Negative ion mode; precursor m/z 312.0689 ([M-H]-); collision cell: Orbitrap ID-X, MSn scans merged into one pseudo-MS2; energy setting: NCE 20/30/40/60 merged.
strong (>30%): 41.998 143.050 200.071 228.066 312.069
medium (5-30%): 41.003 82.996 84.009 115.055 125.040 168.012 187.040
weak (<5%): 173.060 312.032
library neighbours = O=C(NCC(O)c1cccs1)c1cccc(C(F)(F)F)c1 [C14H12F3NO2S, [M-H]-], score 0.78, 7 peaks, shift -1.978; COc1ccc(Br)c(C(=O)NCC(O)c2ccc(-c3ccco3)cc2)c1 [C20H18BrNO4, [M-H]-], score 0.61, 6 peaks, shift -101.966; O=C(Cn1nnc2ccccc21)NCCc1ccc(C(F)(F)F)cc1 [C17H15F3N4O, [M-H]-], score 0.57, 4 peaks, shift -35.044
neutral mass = 313.0773
candidate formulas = C17H15NO3S (-3.5 ppm), C17H12FNO4 (+3.6 ppm), C13H17ClN3O2P (+4.7 ppm); 29 CHNOPSFCl formulas within 5 ppm
formula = C17H15NO3S
smiles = O=C(NCC(O)c1ccc(-c2ccco2)cc1)c1cccs1
name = N-{2-[4-(furan-2-yl)phenyl]-2-hydroxyethyl}thiophene-2-carboxamide
